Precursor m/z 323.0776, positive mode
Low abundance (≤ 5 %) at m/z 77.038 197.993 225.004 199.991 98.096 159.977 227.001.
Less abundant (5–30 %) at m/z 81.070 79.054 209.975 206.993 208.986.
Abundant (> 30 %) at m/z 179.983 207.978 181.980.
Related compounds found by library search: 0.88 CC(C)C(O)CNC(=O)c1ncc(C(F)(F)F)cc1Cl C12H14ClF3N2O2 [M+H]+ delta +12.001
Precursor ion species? [M+H]+
Which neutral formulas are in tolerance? C16H18O3S2 (+1.8 ppm), C13H14ClF3N2O2 (+2.3 ppm), C11H16FN2O6P (-8.3 ppm); 83 CHNOPSFCl formulas within 10 ppm
What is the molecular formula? C13H14ClF3N2O2
Give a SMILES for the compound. O=C(NC(CO)C1CCC1)c1ncc(C(F)(F)F)cc1Cl
Which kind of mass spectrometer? Bruker timsTOF Pro 2
Energy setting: 40 eV
Collision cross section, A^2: 166.7
